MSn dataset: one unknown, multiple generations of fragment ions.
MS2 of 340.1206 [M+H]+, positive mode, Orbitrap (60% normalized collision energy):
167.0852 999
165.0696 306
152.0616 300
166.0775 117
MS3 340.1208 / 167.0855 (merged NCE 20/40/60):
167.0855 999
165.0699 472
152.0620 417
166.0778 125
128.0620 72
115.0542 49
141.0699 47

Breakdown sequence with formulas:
C19H19ClN3O+, minus C6H8ClN3O gives C13H11+
{"formula": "C19H18ClN3O", "smiles": "Cc1c(Cl)c(C(=O)NC(c2ccccc2)c2ccccc2)nn1C"}
